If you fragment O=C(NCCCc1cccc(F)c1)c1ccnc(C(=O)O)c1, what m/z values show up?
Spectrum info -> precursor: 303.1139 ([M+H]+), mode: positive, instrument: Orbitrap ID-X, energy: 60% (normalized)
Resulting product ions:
# +++, >30%
212.0875, 133.0446 [C9H6F+], 159.0604, 185.0637, 186.0716
# ++, 5-30%
200.0872, 183.0607, 109.0445 [C7H6F+]
